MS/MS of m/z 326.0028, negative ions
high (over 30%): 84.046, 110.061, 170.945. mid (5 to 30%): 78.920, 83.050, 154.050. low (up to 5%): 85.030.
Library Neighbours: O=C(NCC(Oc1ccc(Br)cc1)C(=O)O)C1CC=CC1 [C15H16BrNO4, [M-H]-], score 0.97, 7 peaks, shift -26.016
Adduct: [M-H]-
Formula: C13H14BrNO4
Smiles: O=C(NCC(Oc1ccc(Br)cc1)C(=O)O)C1CC1
Instrument: Bruker timsTOF Pro 2
Collision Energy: 40 eV
Ccs: 171.8
